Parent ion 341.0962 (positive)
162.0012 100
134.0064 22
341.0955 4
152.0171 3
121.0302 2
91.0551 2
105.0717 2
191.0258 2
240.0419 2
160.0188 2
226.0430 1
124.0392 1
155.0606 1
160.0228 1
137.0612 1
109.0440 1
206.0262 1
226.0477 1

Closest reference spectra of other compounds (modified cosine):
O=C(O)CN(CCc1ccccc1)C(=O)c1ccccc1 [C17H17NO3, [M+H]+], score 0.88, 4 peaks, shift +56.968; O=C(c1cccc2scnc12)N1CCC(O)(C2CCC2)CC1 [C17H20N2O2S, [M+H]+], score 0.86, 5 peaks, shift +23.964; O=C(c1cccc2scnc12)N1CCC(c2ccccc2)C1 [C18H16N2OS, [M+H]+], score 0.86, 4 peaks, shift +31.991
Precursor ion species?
[M+H]+
Which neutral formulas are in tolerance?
C18H16N2O3S (+2.2 ppm), C16H18FO5P (+3.9 ppm), C13H20ClF2N2O2P (-8.7 ppm); 97 CHNOPSFCl formulas within 10 ppm
Candidate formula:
C18H16N2O3S
What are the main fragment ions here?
162.0012 C8H4NOS+, 134.0064 C7H4NS+
Is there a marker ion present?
91.0551 = benzyl/tropylium
Which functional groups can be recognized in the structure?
amide; phenol; benzene ring; morpholine; thiazole
Inferred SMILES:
O=C(c1ccc2ncsc2c1)N1CCOC(c2cccc(O)c2)C1
Instrument:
Bruker timsTOF Pro 2
CE:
40 eV
CCS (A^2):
184.9
